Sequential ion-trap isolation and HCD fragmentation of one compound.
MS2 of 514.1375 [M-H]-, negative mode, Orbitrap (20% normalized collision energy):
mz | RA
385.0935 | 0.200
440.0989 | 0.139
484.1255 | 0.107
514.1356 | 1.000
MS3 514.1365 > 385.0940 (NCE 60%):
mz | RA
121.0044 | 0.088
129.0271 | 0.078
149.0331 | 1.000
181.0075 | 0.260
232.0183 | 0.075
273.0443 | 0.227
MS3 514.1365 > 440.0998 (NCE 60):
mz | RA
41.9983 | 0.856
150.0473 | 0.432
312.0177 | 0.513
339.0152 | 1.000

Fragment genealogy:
C21H23F3N5O5S- -(FH7O3)-> C21H16F2N5O2S-
- Predicted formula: C21H24F3N5O5S
- Resolved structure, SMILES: C(C)(C)n1c(=O)n(C)c(=O)c2c(C(=O)N3CC(C)(O)CO3)c(Cc3c(C(F)(F)F)n[nH]c3C)sc21
